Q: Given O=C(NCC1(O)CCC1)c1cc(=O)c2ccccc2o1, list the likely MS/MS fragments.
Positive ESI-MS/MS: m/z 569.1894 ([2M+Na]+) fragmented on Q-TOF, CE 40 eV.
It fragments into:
TALL (30-100%): 296.090 [C15H15NNaO4+]
MEDIUM (5-30%): 89.059
CCS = 218.0
